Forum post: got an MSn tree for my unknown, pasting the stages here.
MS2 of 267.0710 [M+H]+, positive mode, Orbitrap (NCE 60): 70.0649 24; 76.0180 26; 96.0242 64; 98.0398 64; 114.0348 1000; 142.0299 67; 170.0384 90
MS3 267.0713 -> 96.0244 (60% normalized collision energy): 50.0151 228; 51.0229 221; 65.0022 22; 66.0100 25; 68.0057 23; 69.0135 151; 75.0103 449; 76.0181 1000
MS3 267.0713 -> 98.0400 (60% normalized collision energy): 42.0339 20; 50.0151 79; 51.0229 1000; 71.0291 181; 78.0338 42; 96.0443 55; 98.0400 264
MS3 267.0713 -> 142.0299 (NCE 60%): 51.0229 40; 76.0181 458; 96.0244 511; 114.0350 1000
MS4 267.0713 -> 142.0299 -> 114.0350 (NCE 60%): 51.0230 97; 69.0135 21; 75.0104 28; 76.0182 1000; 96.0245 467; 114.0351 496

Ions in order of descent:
C11H12FN4OS+ -(C6H9N3OS)-> C5H3FN+
C11H12FN4OS+ -(C6H7N3OS)-> C5H5FN+
Formula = C11H11FN4OS
Smiles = CCCc1nnc(NC(=O)c2ccc(F)cn2)s1
